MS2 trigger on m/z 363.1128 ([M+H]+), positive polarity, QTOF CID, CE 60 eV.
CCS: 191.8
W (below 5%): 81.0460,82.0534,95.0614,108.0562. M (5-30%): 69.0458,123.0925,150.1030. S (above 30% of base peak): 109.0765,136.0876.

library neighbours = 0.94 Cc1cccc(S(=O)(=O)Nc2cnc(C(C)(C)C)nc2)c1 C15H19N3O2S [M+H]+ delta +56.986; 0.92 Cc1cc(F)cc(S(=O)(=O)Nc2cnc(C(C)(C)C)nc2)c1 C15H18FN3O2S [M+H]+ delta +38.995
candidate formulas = C9H24ClN6O3PS (-0.4 ppm), C16H18N4O4S (+1.8 ppm), C13H16F6N2O3 (-2.7 ppm), C22H19O3P (-4.6 ppm); 113 CHNOPSFCl formulas within 10 ppm
formula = C16H18N4O4S
name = N-(2-tert-butylpyrimidin-5-yl)-3-methyl-2-oxo-2,3-dihydro-1,3-benzoxazole-6-sulfonamide
smiles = Cn1c(=O)oc2cc(S(=O)(=O)Nc3cnc(C(C)(C)C)nc3)ccc21
